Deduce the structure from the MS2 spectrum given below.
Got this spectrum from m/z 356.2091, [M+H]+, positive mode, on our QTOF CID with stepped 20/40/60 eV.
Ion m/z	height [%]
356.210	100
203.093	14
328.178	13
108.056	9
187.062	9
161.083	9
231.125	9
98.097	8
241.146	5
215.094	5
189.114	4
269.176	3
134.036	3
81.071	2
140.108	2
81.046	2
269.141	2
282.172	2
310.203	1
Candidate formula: C19H25N5O2. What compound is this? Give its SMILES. CC(=O)NC(C(=O)Nc1ccc2nnc(C3CCC3)n2c1)C1CCCC1.
